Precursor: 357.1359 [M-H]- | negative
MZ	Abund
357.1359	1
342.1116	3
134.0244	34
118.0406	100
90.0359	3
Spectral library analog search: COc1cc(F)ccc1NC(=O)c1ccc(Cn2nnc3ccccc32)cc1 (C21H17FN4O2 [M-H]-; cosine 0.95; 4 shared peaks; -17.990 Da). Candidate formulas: C21H18N4O2 (+0.6 ppm), C11H19FN10OS (-4.5 ppm), C18H24F2O3S (+4.9 ppm), C17H24ClFN2O3 (-7.7 ppm); 79 CHNOPSFCl formulas within 10 ppm. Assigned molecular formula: C21H18N4O2. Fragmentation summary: 342.1116 C20H14N4O2-, 134.0244 C7H4NO2-, 118.0406 C6H4N3-. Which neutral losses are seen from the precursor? CH3 (a methyl radical) to 342.1116. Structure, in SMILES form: COc1ccccc1NC(=O)c1ccc(Cn2nnc3ccccc32)cc1. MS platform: Bruker timsTOF Pro 2. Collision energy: 40 eV. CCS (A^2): 194.0.
